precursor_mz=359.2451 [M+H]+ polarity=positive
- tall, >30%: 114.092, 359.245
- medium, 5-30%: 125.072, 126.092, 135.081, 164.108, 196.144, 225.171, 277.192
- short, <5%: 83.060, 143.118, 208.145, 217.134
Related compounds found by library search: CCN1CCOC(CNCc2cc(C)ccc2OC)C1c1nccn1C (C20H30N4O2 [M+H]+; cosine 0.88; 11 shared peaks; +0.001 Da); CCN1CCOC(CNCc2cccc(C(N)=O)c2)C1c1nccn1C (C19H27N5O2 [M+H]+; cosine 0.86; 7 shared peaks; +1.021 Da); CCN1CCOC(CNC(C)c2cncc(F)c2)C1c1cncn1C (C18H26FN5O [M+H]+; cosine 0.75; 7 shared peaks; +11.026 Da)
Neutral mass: 358.2369
Formula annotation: C20H30N4O2
Annotate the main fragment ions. 164.108 C10H14NO+; 126.092 C7H12NO+; 114.092 C6H12NO+
Unsaturation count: 8
Q: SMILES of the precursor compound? c1cn(C)c(C2C(CNC(C)c3cccc(CO)c3)OCCN2CC)n1
MS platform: Bruker timsTOF Pro 2
CE: 20 eV
Collision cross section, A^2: 184.6
